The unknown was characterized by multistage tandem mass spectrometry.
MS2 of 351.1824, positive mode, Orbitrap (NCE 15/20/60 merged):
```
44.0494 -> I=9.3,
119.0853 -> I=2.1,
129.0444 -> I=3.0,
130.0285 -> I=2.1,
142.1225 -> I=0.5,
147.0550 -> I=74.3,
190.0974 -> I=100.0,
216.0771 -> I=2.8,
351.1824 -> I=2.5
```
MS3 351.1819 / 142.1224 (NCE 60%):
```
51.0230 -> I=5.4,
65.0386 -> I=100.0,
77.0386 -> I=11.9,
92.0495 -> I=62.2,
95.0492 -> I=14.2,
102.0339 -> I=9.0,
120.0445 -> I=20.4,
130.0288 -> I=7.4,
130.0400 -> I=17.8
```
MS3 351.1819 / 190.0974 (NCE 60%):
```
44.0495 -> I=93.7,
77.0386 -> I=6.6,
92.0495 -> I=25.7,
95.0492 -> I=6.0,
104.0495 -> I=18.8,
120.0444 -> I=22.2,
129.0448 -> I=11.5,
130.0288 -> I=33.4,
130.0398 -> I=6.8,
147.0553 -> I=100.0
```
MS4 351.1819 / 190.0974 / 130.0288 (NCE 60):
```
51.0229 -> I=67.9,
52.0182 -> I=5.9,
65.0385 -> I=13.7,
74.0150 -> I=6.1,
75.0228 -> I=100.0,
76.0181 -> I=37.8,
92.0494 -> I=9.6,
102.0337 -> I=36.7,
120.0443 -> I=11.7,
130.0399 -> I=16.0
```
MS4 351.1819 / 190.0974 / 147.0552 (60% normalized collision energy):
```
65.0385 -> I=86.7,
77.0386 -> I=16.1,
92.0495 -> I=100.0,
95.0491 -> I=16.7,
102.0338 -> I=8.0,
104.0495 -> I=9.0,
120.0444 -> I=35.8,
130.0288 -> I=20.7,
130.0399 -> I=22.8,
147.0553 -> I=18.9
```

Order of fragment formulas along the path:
C20H23N4O2+, minus C10H11NO gives C10H12N3O+, minus C2H8N2 gives C8H4NO+
C20H23N4O2+, minus C10H11NO gives C10H12N3O+, minus C2H5N gives C8H7N2O+
Ionized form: [M+H]+. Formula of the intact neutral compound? C20H22N4O2. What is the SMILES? Cc1cccc(CCNC(=O)N(C)Cc2nc3ccccc3c(=O)[nH]2)c1.
